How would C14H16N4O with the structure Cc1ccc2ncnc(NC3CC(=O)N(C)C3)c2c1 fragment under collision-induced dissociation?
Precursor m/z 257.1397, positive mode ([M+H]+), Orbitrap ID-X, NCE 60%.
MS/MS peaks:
30-100%: m/z 98.0601 [C5H8NO+], 143.0605 [C9H7N2+], 160.0869 [C9H10N3+]
5-30%: m/z 42.0339 [C2H4N+], 70.0651 [C4H8N+], 145.0761 [C9H9N2+], 198.1026 [C12H12N3+]
